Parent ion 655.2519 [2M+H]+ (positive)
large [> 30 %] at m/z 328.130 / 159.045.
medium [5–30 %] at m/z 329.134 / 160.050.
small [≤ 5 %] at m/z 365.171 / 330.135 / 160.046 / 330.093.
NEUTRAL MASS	327.1219
FORMULA	C17H17N3O4
FRAGMENTS	328.130 C17H18N3O4+; 159.045 C10H7O2+
RDBE	11
SMILES	Cc1oc2ccccc2c1C(=O)NC1COCC1Oc1cn[nH]c1
INSTRUMENT	Bruker timsTOF Pro 2
COLLISION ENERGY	20/40/60 eV combined
CCS	231.0
